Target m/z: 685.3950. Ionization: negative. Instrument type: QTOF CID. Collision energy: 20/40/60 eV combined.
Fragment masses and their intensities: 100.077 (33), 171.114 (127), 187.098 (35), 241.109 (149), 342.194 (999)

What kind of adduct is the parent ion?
[2M-H]-
What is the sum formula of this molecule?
C18H25N5O2
Annotated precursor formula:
C36H49N10O4-
MS2 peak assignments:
342.194 C18H24N5O2-, 241.109 C13H13N4O-, 171.114 C8H15N2O2-
Give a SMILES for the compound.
CC(C)(C)C(=O)NCCC(=O)NC(c1ccccc1)c1n[nH]c(C)n1
